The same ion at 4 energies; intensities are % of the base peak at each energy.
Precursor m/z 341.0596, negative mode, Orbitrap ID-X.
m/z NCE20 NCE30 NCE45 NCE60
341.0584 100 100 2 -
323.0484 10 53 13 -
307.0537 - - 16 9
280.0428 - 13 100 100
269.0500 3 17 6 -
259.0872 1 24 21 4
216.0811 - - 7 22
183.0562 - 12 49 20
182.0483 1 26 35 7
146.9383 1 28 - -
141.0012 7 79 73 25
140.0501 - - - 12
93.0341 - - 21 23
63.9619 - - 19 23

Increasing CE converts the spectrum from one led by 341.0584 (C17H13N2O4S-) to one led by 280.0428 (C16H10NO2S-).
1. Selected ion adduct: [M-H]-
2. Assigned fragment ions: 323.0484 C17H11N2O3S-; 307.0537 C17H11N2O2S-; 280.0428 C16H10NO2S-; 183.0562 C11H7N2O-; 141.0012 C6H5O2S-; 140.0501 C10H6N-; 63.9619 O2S-
3. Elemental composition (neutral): C17H14N2O4S
4. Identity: oxamflatin
5. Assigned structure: O=C(C=CC#Cc1cccc(NS(=O)(=O)c2ccccc2)c1)NO
